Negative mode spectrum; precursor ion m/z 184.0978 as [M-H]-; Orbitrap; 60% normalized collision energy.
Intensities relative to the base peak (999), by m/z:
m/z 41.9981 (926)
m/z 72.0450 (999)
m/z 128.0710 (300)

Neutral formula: C9H15NO3
Neutral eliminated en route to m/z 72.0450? C6H8O2
Do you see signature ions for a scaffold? 41.9981 = cyanate
Which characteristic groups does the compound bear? carboxylic acid, amide
Connectivity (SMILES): C(=O)(CC)NC1CCC(C(=O)O)C1
